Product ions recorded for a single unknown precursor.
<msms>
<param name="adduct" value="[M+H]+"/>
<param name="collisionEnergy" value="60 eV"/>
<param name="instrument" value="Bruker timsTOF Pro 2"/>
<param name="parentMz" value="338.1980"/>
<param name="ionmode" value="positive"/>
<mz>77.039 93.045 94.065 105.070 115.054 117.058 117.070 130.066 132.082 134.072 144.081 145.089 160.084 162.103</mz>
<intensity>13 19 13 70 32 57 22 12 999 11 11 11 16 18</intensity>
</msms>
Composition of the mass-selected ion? C19H24N5O+. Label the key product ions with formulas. 132.082 C9H10N+; 117.058 C8H7N+; 115.054 C9H7+; 105.070 C8H9+. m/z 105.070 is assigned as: C8H9+. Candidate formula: C19H23N5O. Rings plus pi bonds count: 11. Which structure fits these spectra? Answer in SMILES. NC(=O)C1c2ccccc2CCN1Cc1nnc(C2CC2)n1C1CC1.
